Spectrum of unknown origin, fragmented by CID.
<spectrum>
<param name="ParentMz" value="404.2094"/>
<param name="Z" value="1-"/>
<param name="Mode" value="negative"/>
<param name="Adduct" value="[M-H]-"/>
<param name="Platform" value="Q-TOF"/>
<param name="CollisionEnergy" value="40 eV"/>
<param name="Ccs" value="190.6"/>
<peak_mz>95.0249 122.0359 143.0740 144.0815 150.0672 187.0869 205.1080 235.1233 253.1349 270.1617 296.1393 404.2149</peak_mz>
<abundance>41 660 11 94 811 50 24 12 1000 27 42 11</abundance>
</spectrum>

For [M-H]- the neutral molecule weighs 404.2094 + 1.0073 = 405.2167.
Got 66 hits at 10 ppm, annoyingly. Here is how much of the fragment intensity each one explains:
C23H27N5O2 +0.5 ppm, 100%
C20H31ClF3N3 +2.0 ppm, 100%
C15H31N7O4S +2.1 ppm, 100%
C20H28FN5O3 -2.3 ppm, 100%
C18H28ClN9 +2.6 ppm, 100%
Coverage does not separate C23H27N5O2 from C18H28ClN9; the formula is C23H27N5O2 (+0.5 ppm, RDBE 13).
Candidate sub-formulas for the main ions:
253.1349 C16H17N2O-, loss of C7H9N3O
187.0869 C11H11N2O-, loss of C12H15N3O
150.0672 C7H8N3O-, loss of C16H18N2O
144.0815 C10H10N-, loss of C13H16N4O2
122.0359 C5H4N3O-, loss of C18H22N2O
95.0249 C4H3N2O-, loss of C19H23N3O
Explained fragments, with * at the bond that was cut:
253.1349 *C1CCCN(C(=O)c2cc3c(C)cc(C)cc3[nH]2)C1
187.0869 *N(*)C(=O)c1cc2c(C)cc(C)cc2[nH]1
150.0672 *n1ncc(N2CCC2)cc1=O
144.0815 *c1cc2c(C)cc(C)cc2[nH]1
Verdict: 5-(azetidin-1-yl)-2-[1-(4,6-dimethyl-1H-indole-2-carbonyl)piperidin-3-yl]-2,3-dihydropyridazin-3-one, formula C23H27N5O2, SMILES Cc1cc(C)c2cc(C(=O)N3CCCC(n4ncc(N5CCC5)cc4=O)C3)[nH]c2c1.
